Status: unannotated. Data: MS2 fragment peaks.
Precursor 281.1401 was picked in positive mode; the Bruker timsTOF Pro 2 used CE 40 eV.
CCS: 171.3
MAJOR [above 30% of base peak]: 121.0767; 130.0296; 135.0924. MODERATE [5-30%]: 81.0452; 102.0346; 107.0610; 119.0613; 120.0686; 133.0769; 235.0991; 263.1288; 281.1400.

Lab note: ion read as [M+H]+, so M = 281.1401 - 1.0073 = 280.1328 Da.
20 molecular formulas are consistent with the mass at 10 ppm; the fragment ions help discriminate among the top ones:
C16H16N4O +1.5 ppm, 100%
C13H17FN4O2 -2.6 ppm, 95%
C14H21N2O2P -4.4 ppm, 95%
Best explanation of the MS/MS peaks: C16H16N4O (+1.5 ppm, RDBE 11).
Diagnostic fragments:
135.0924 C8H11N2+, loss of C8H6N2O
130.0296 C8H4NO+, loss of C8H13N3
121.0767 C7H9N2+, loss of C9H8N2O
102.0346 C7H4N+, loss of C9H13N3O
81.0452 C4H5N2+, loss of C12H12N2O
Fragment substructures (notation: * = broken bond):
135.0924 *CC1CCn2ccnc2C1
130.0296 *C(=O)c1ccc(C#N)cc1
121.0767 *C1CCn2ccnc2C1
102.0346 *c1ccc(C#N)cc1
Verdict: N#Cc1ccc(C(=O)NCC2CCn3ccnc3C2)cc1 (formula C16H16N4O).
